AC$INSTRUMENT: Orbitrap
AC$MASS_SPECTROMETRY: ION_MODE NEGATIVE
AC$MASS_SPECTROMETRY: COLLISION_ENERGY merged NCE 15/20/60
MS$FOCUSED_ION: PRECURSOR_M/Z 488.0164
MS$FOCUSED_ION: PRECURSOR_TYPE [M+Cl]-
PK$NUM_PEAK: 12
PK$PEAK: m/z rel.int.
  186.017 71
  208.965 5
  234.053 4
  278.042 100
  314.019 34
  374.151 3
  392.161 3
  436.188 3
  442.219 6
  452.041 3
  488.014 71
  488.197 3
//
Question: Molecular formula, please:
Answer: C18H13F6NO4S
Question: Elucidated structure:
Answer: N#Cc1c(Oc2cccc(OS(=O)(=O)CCCC(F)(F)F)c2)cccc1C(F)(F)F
Question: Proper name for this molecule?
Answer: BAY 59-3074
